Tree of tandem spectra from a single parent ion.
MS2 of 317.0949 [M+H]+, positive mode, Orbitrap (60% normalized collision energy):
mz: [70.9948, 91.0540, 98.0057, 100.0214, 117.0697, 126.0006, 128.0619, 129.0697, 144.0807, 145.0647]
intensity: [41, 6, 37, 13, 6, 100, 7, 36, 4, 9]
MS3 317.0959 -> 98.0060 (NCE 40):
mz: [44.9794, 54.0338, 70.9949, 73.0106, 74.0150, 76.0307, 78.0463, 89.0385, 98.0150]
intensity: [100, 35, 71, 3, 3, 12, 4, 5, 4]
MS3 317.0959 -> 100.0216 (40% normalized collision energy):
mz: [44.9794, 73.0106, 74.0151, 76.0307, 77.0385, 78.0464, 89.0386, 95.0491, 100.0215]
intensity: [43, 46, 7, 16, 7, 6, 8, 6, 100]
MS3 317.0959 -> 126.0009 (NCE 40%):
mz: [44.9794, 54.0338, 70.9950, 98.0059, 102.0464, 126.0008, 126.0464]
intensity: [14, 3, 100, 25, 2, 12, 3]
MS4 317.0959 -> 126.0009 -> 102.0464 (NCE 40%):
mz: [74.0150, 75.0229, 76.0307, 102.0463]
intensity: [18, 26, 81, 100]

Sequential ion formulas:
C16H17N2O3S+ -(C12H13NO3)-> C4H4NS+
C16H17N2O3S+ -(C12H11NO3)-> C4H6NS+
C16H17N2O3S+ -(C11H13NO2)-> C5H4NOS+
1. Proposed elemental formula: C16H16N2O3S
2. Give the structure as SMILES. Cc1ncsc1C(=O)N1CC(C(=O)O)C(c2ccccc2)C1
